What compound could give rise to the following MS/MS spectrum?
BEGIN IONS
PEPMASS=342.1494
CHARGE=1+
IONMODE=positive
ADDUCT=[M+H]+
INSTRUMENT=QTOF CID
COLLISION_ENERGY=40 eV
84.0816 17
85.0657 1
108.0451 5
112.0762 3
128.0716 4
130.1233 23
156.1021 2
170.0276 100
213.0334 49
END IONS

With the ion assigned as [M+H]+, the free molecule has mass 342.1494 - 1.0073 = 341.1421.
Formula: C15H23N3O4S, +3.5 ppm, RDBE 6 (one of 52 candidates at 10 ppm).
My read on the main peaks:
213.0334 C8H9N2O3S+, loss of C7H15NO
170.0276 C7H8NO2S+, loss of C8H16N2O2
130.1233 C7H16NO+, loss of C8H8N2O3S
128.0716 C6H10NO2+, loss of C9H14N2O2S
112.0762 C6H10NO+, loss of C9H14N2O3S
108.0451 C6H6NO+, loss of C9H18N2O3S
84.0816 C5H10N+, loss of C10H14N2O4S
Give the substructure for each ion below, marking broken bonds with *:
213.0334 *C(=O)NCc1ncccc1S(C)(=O)=O
170.0276 *Cc1ncccc1S(C)(=O)=O
130.1233 *N1CCC(COCC)C1
128.0716 *OCC1CCN(C(*)=O)C1
The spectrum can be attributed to 3-(ethoxymethyl)-N-[(3-methanesulfonylpyridin-2-yl)methyl]pyrrolidine-1-carboxamide, C15H23N3O4S, CCOCC1CCN(C(=O)NCc2ncccc2S(C)(=O)=O)C1.
